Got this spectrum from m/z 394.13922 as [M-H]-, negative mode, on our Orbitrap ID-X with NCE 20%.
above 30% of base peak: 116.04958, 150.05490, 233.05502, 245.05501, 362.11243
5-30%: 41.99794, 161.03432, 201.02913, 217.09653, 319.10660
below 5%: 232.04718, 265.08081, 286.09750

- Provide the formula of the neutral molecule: C21H21N3O5
- Deduced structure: COC(=O)c1ccccc1NC(=O)NC(Cc1c[nH]c2ccccc12)C(=O)OC
